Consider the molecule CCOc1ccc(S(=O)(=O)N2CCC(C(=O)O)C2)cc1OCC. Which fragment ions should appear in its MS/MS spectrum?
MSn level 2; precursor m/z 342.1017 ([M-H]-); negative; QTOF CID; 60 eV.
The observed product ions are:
peak_mz = 136.0530 108.0216 123.0089 152.0481 107.0138 200.0128 122.0248 165.0925 171.9838 198.9944 170.9757 228.0341 77.9654
INTENSITY = 100 81 60 39 36 29 25 15 9 7 6 6 6
ion = [C8H8O2-] - - - - - - [C10H13O2-] - - - [C9H10NO4S-] [NO2S-]
